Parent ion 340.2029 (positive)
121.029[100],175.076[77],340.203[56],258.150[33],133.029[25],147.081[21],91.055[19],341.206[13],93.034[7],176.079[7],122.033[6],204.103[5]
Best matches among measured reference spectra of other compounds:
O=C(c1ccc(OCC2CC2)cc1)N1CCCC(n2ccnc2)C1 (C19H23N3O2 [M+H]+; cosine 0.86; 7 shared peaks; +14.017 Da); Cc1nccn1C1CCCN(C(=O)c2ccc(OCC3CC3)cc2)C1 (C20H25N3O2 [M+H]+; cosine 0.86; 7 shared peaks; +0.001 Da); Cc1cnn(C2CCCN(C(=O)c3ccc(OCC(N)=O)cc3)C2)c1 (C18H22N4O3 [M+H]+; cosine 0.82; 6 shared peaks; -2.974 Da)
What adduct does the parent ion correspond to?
[M+H]+
Exact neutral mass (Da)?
339.1947
Formula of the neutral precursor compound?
C20H25N3O2
Major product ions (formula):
258.150 C16H20NO2+; 204.103 C12H14NO2+; 175.076 C11H11O2+; 147.081 C10H11O+; 133.029 C8H5O2+; 121.029 C7H5O2+; 93.034 C6H5O+; 91.055 C7H7+
Calc. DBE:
10
Proposed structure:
Cc1nccn1C1CCCN(C(=O)c2ccccc2OCC2CC2)C1
Best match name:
1-[2-(cyclopropylmethoxy)benzoyl]-3-(2-methyl-1H-imidazol-1-yl)piperidine
Instrument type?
Bruker timsTOF Pro 2
Collision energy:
20/40/60 eV combined
Collision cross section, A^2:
183.7
